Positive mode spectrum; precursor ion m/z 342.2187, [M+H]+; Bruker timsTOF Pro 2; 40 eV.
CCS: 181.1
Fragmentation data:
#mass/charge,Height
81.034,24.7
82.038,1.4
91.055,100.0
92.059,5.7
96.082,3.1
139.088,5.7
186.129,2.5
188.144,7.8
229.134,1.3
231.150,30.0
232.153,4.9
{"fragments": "231.150 C14H19N2O+, 188.144 C13H18N+, 139.088 C7H11N2O+, 91.055 C7H7+, 81.034 C5H5O+", "diagnostic_ions": "91.055 = benzyl/tropylium", "formula": "C20H27N3O2", "smiles": "N(C)(Cc1ccco1)C(=O)NCC1CCN(Cc2ccccc2)CC1", "name": "1-[(1-benzylpiperidin-4-yl)methyl]-3-[(furan-2-yl)methyl]-3-methylurea"}
